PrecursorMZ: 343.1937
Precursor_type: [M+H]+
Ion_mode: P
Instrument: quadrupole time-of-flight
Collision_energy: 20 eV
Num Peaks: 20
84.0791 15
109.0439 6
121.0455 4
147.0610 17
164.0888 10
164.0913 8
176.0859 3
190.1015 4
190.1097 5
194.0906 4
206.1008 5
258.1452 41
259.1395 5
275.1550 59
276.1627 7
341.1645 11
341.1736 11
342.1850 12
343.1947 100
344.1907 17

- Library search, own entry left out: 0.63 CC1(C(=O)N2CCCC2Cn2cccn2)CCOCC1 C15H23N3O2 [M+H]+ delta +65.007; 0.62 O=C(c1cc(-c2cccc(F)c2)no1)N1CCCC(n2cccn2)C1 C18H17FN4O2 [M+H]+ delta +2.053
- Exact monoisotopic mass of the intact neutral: 342.1856
- Formula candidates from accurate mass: C19H23FN4O (+2.4 ppm), C19H31FS2 (+3.8 ppm), C14H29F2N2O3P (-5.7 ppm); 41 CHNOPSFCl formulas within 10 ppm
- Predicted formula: C19H23FN4O
- What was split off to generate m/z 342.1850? H
- Class-specific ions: 109.0439 = fluorobenzyl
- Total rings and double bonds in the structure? 10
- Deduced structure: C1CCN(C(C(=O)NC2CC2)c2ccc(F)cc2)C1Cn1cccn1
